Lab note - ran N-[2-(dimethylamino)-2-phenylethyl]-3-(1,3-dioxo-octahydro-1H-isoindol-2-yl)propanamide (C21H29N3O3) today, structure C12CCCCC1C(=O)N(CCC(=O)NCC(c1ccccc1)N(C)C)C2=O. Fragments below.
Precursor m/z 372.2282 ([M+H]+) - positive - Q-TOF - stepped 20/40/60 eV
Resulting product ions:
Mz = 81.070 | y = 8 | annotation = C6H9+ / Mz = 95.049 | y = 7 | annotation = C6H7O+ / Mz = 95.086 | y = 5 | annotation = C7H11+ / Mz = 103.055 | y = 4 | annotation = C8H7+ / Mz = 108.081 | y = 3 | annotation = C7H10N+ / Mz = 109.065 | y = 3 | annotation = C7H9O+ / Mz = 110.097 | y = 5 | annotation = C7H12N+ / Mz = 120.081 | y = 11 | annotation = C8H10N+ / Mz = 138.092 | y = 3 | annotation = C8H12NO+ / Mz = 154.087 | y = 22 | annotation = C8H12NO2+ / Mz = 156.082 | y = 4 | annotation = C11H10N+ / Mz = 166.087 | y = 62 | annotation = C9H12NO2+ / Mz = 180.102 | y = 10 | annotation = C10H14NO2+ / Mz = 208.097 | y = 100 | annotation = C11H14NO3+ / Mz = 327.171 | y = 74 | annotation = C19H23N2O3+ / Mz = 372.229 | y = 53 | annotation = C21H30N3O3+
Ion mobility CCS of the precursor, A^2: 188.8
